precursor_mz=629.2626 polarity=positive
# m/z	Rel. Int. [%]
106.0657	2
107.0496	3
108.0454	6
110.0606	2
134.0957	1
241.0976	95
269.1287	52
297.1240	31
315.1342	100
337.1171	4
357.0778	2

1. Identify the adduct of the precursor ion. [2M+H]+
2. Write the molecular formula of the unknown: C17H18N2O4
3. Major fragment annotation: 315.1342 C17H19N2O4+; 269.1287 C16H17N2O2+; 241.0976 C14H13N2O2+
4. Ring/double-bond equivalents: 10
5. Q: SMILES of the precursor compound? CC(Cc1ccc(NC(=O)c2cc(C3CC3)no2)cc1)C(=O)O
6. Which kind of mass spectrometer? Bruker timsTOF Pro 2
7. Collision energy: 20/40/60 eV combined
8. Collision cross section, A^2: 245.4
